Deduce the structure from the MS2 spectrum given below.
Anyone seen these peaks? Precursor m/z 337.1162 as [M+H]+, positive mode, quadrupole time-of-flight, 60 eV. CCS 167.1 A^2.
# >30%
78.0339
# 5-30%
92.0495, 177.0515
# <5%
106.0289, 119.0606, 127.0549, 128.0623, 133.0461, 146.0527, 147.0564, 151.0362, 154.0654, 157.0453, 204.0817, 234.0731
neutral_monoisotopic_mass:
336.1086
Any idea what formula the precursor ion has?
C17H16F3N2O2+
Which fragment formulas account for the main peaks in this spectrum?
177.0515 C11H7F2+; 128.0623 C10H8+; 106.0289 C6H4NO+; 78.0339 C5H4N+
Q: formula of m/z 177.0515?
C11H7F2+
From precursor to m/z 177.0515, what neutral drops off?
C6H9FN2O2
Chemical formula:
C17H15F3N2O2
Determine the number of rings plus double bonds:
10
Contained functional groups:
amide; alcohol; benzene ring; pyridine; pyrrolidine; trifluoromethyl
Connectivity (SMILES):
O=C(c1ccccn1)N1CC(O)CC1c1ccccc1C(F)(F)F
